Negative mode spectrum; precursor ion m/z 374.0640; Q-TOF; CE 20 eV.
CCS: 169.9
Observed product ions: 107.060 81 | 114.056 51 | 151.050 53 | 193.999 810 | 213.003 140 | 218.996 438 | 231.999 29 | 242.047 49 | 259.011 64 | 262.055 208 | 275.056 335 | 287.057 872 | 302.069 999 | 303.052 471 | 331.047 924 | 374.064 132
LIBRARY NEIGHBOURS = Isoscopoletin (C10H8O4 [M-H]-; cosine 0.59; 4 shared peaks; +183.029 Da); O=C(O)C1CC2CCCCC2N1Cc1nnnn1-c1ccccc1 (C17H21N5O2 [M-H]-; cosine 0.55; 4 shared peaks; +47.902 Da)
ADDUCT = [M-H]-
CANDIDATE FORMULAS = C15H11F2N7OS (-0.3 ppm), C14H13ClF3N5O2 (+0.8 ppm), C10H14F4N5O4P (-1.8 ppm), C10H15ClN9O3P (-3.0 ppm), C10H15F2N3O10 (-3.4 ppm); 142 CHNOPSFCl formulas within 10 ppm
FORMULA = C14H13ClF3N5O2
GROUPS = carboxylic acid; tertiary amine; benzene ring; pyrrolidine; trifluoromethyl; aryl chloride
SMILES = N1(Cc2nnnn2-c2ccc(Cl)cc2C(F)(F)F)CCCC1C(=O)O
